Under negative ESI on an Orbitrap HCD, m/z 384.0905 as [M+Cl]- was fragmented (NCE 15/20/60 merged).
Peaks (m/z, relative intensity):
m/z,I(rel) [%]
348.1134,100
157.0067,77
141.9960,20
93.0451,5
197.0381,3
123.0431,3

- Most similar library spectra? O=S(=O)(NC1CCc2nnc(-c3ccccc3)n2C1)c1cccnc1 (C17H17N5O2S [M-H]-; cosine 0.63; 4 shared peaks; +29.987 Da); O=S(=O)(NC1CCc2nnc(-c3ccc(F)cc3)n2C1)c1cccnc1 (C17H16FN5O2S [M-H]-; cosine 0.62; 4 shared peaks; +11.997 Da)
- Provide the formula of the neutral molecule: C15H19N5O3S
- Exercise: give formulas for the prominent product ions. 348.1134 C15H18N5O3S-
- What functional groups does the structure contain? sulfonamide, pyridine, pyrrolidine
- Best-matching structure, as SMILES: CCOc1nccnc1N1CCC(NS(=O)(=O)c2cccnc2)C1
- Give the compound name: N-[1-(3-ETHOXYPYRAZIN-2-YL)PYRROLIDIN-3-YL]PYRIDINE-3-SULFONAMIDE
